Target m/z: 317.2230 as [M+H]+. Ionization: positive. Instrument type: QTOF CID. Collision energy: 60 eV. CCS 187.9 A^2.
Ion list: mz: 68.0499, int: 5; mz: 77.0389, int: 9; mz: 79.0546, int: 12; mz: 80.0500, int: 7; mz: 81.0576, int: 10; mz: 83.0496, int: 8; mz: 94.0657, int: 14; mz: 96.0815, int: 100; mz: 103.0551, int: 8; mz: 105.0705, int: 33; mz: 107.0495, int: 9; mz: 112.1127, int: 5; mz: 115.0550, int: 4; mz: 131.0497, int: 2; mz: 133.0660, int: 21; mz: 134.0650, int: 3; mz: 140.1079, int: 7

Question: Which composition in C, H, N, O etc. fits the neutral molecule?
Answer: C19H28N2O2
Question: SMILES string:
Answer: CCOc1ccc(C2CC2NC(=O)CC2CCN(C)CC2)cc1
Question: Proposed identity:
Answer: N-[(1R,2S)-2-(4-ethoxyphenyl)cyclopropyl]-2-(1-methylpiperidin-4-yl)acetamide
